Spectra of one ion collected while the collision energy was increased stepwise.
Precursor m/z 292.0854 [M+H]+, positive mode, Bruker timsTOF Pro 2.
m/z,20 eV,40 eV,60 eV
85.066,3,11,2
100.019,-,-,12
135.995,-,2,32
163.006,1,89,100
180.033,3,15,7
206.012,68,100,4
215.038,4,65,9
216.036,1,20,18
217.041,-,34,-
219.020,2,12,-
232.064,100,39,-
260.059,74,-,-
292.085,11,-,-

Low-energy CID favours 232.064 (C12H11ClN3+), whereas high-energy CID favours 163.006 (C8H4ClN2+).
1. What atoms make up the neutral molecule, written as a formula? C14H14ClN3O2
2. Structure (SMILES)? COC(C(=O)Nc1ccc2cc(Cl)cnc2n1)C1CC1
3. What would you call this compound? N-(6-chloro-1,8-naphthyridin-2-yl)-2-cyclopropyl-2-methoxyacetamide
